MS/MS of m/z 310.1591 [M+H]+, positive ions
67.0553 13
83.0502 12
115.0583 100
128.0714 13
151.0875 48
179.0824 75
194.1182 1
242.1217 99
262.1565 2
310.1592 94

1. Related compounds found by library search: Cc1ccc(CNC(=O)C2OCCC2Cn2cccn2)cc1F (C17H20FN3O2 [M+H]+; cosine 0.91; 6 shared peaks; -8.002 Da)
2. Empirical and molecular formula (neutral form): C15H23N3O2S
3. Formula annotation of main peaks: 242.1217 C12H20NO2S+, 179.0824 C9H11N2O2+, 115.0583 C6H11S+
4. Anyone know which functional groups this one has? amide, thioether, pyrazole
5. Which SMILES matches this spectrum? CSC1(CNC(=O)C2OCCC2Cn2cccn2)CCC1
6. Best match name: rac-(2R,3R)-N-{[1-(methylsulfanyl)cyclobutyl]methyl}-3-[(1H-pyrazol-1-yl)methyl]oxolane-2-carboxamide
7. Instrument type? Bruker timsTOF Pro 2
8. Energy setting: 20 eV
9. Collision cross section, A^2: 169.8
